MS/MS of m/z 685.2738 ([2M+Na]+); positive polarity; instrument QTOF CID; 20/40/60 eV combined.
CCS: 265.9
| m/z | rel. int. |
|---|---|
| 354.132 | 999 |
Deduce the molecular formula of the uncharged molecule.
C18H21NO5
Assign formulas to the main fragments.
354.132 C18H21NNaO5+
